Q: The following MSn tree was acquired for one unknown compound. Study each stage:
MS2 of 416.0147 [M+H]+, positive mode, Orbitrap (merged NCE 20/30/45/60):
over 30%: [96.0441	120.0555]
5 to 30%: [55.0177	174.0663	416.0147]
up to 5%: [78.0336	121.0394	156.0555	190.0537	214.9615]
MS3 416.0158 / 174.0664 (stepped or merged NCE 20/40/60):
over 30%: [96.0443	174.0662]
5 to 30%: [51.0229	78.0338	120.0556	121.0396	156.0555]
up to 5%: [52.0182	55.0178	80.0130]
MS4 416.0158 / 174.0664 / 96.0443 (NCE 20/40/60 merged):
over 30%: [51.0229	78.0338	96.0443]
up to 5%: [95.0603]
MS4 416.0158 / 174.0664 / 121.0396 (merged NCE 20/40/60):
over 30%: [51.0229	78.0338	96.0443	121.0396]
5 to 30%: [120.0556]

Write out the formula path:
C17H12BrFN5O2+, minus C8H4BrFN2O gives C9H8N3O+, minus C3H3N gives C6H5N2O+
Question: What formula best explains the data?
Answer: C17H11BrFN5O2
Question: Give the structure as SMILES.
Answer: Fc1ccc(Br)cc1-c1noc(CCc2nc(-c3ccccn3)no2)n1
